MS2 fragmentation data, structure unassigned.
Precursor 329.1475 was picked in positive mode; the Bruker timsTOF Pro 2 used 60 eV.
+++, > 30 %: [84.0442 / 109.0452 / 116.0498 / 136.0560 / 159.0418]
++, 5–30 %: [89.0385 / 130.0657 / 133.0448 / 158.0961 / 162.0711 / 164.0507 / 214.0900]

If [M+H]+ is correct, the neutral compound is 329.1475 - 1.0073 = 328.1402 Da.
Even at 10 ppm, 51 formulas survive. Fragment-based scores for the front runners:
C16H19F3N2O2 +1.1 ppm, 98%
C11H17FN8O3 -1.6 ppm, 72%
C14H16N8O2 +1.8 ppm, 84%
C16H22F2N2OS -5.7 ppm, 98%
Result: C16H19F3N2O2 (+1.1 ppm, RDBE 7). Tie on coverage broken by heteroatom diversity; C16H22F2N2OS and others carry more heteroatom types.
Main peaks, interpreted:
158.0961 C11H12N+, loss of C5H8F3NO2
109.0452 C7H6F+, loss of C9H14F2N2O2
84.0442 C4H6NO+, loss of C12H14F3NO
Fragment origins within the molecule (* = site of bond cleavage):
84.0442 *C1CCC(=O)N1
Assigned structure CC(C)(CNC(=O)C1CCC(=O)N1)c1cccc(C(F)(F)F)c1; molecular formula C16H19F3N2O2.
